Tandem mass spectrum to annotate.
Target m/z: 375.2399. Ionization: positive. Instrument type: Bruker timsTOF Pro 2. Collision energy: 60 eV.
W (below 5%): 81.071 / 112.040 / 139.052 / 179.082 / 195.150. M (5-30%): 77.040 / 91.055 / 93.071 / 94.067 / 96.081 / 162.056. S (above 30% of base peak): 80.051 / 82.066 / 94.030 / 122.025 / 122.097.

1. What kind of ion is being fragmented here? [M+H]+
2. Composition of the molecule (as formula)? C20H30N4O3
3. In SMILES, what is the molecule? CC(C)Oc1cccc(C(=O)NC2CC3CCC(C2)N3CC(=O)N(C)C)n1
